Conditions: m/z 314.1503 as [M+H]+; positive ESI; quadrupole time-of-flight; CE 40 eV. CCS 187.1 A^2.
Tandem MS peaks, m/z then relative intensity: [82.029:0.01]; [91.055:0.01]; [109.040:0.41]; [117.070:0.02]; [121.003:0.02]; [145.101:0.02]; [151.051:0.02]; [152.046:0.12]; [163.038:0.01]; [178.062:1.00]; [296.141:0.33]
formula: C17H19N3O3
smiles: Cn1nc(C(=O)O)cc1C(=O)NC1CC(C)(c2ccccc2)C1
